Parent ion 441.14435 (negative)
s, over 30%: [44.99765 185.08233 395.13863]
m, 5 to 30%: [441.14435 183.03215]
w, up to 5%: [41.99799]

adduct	[M+HCOO]-
formula	C20H21ClN6O
neutral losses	CH2O2 (formic acid from the adduct) to 395.13863
smiles	O=C(NCCn1nc(-c2cnccn2)cc1C1CC1)NCc1ccc(Cl)cc1
instrument	Orbitrap ID-X
collision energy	merged NCE 15/20/60
